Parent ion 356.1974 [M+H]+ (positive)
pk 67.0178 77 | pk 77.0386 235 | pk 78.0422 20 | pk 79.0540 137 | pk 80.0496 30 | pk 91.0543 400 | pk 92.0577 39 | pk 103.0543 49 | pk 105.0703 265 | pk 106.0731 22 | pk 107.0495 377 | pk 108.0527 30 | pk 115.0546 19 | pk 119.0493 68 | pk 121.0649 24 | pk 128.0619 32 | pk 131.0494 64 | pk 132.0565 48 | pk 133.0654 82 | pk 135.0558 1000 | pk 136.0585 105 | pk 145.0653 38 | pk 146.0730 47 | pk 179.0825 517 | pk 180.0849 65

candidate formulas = C20H25N3O3 (+1.5 ppm), C10H23F2N9O3 (+2.6 ppm), C17H35Cl2NS (+9.6 ppm); 45 CHNOPSFCl formulas within 10 ppm
formula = C20H25N3O3
smiles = CC1Cc2c(C(=O)NCc3ccccc3OCC3CC3)n[nH]c2C(C)O1
instrument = Bruker timsTOF Pro 2
collision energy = 60 eV
ccs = 189.4
